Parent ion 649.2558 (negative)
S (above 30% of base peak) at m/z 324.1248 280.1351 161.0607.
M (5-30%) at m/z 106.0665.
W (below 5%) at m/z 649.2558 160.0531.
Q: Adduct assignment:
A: [2M-H]-
Q: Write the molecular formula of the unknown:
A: C19H19NO4
Q: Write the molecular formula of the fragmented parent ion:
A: C38H37N2O8-
Q: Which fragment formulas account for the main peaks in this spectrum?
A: 324.1248 C19H18NO4-, 280.1351 C18H18NO2-, 161.0607 C10H9O2-
Q: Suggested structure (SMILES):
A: OC(=O)Cc1cccc(NC(=O)C2COc3cc(C)c(C)cc32)c1
Q: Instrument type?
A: Bruker timsTOF Pro 2
Q: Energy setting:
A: 20/40/60 eV combined
Q: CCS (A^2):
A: 250.4
